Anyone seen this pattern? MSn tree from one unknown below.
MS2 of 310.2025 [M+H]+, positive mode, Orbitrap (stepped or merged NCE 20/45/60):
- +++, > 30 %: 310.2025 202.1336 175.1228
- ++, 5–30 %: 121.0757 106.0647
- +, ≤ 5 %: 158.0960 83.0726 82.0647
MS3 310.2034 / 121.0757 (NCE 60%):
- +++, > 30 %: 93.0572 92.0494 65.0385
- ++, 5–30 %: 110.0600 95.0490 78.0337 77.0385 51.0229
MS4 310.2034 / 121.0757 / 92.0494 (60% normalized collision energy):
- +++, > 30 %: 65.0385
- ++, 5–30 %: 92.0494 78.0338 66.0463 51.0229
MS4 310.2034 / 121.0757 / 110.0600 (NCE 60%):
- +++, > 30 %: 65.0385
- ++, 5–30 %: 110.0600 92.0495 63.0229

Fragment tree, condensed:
C18H24N5+, minus C11H15N3 gives C7H9N2+, minus CH3N gives C6H6N+
Q: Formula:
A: C18H23N5
Q: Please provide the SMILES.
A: c1ccc(CN2CCCC(Nc3ncnc4c3CCC4)C2)nc1
Q: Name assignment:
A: N-{5H,6H,7H-CYCLOPENTA[D]PYRIMIDIN-4-YL}-1-[(PYRIDIN-2-YL)METHYL]PIPERIDIN-3-AMINE
